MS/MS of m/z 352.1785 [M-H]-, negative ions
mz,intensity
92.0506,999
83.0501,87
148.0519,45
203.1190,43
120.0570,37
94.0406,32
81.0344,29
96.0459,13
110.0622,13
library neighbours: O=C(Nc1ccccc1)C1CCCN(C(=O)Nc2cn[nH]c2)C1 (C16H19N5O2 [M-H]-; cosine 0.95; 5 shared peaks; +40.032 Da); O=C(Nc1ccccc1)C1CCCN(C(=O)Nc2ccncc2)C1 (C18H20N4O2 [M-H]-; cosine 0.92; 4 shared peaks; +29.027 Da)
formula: C19H23N5O2
precursor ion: C19H22N5O2-
smiles: C1CCN(C(=O)C2CCc3[nH]nnc3C2)CC1C(=O)Nc1ccccc1
instrument: Bruker timsTOF Pro 2
collision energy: 60 eV
ccs: 183.2
